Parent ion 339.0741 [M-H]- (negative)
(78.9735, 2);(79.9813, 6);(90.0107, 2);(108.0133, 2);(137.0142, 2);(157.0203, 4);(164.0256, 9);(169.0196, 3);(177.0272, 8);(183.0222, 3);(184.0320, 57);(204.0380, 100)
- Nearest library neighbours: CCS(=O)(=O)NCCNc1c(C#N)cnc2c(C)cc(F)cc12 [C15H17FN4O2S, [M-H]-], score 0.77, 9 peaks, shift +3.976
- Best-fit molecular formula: C14H14F2N4O2S
- What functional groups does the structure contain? nitrile, sulfonamide, benzene ring, pyridine, aryl fluoride
- 2D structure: CCS(=O)(=O)NCCNc1c(C#N)cnc2c(F)cc(F)cc12
- Best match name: N-{2-[(3-cyano-6,8-difluoroquinolin-4-yl)amino]ethyl}ethane-1-sulfonamide
- Instrument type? Bruker timsTOF Pro 2
- Which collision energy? 60 eV
- CCS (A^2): 170.7
